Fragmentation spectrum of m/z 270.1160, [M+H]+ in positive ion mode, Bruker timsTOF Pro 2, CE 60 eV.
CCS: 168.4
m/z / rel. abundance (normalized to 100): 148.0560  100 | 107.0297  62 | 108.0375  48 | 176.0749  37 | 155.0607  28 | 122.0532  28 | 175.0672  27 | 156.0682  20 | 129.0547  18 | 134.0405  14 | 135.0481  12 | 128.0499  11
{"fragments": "176.0749 C10H9FN2+; 108.0375 C7H5F+; 107.0297 C7H4F+", "formula": "C14H12FN5", "groups": "aniline nitrogen; benzene ring; imidazole; aryl fluoride", "smiles": "Fc1cc(CNc2cnccn2)ccc1-n1ccnc1"}
